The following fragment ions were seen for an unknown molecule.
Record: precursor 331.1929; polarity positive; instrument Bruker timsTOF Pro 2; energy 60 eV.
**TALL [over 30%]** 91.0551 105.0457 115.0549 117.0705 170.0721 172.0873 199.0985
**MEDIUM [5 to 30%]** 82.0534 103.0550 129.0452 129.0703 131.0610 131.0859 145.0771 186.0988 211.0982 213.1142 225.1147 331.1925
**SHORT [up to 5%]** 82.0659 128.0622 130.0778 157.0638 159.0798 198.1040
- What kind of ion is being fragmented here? [M+H]+
- What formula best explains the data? C21H22N4
- What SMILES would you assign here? Cc1cc(N2CCC(c3ccccc3)CC2)nc(-c2ccncc2)n1
